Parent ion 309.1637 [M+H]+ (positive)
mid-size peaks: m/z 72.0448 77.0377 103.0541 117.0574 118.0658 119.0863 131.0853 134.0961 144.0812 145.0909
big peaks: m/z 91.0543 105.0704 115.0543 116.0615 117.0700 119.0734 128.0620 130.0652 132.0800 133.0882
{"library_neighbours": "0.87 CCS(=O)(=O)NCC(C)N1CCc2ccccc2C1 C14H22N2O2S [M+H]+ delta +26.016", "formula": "C16H24N2O2S", "smiles": "CSCCC(N)C(=O)N1CCOC(c2ccccc2C)C1", "instrument": "Bruker timsTOF Pro 2", "collision_energy": "60 eV", "ccs": "168.3"}
